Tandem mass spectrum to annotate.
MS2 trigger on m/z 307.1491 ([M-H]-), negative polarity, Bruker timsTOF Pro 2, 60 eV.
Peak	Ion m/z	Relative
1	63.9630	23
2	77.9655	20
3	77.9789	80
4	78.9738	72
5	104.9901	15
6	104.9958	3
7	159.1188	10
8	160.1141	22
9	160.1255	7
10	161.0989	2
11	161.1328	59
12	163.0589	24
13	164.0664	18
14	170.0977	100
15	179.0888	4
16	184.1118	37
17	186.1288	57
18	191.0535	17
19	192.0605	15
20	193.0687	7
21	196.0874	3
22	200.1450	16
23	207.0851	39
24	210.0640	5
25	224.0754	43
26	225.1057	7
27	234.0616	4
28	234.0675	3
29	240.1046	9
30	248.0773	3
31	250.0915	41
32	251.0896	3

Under [M-H]-, neutral M equals 307.1491 + 1.0073 = 308.1564 Da.
Against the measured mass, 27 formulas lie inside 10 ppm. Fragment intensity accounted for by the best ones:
C14H18F2N6 +0.9 ppm, 61%
C16H24N2O2S +1.7 ppm, 97%
C11H19F3N6O -2.8 ppm, 54%
C9H21FN8OS +6.7 ppm, 68%
C16H21FN2O3 +8.9 ppm, 56%
Annotation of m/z 78.9738 as HNO2S- requires C16H24N2O2S; C9H21FN8OS cannot supply it.
Assigned: C16H24N2O2S; ppm error +1.7; rings + double bonds 6.
Here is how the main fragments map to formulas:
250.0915 C13H16NO2S-, loss of C3H7N
224.0754 C11H14NO2S-, loss of C5H9N
207.0851 C12H15OS-, loss of C4H8N2O
161.1328 C12H17-, loss of C4H6N2O2S
78.9738 HNO2S-, loss of C16H22N
Bond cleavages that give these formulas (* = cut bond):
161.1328 *c1c(C)cc(C(C)(C)C)cc1C
78.9738 *NS(*)(=O)=O
Output: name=4-tert-butyl-N-(1-cyanopropan-2-yl)-2,6-dimethylbenzene-1-sulfonamide; formula=C16H24N2O2S; smiles=c1(C(C)(C)C)cc(C)c(S(=O)(=O)NC(C)CC#N)c(C)c1
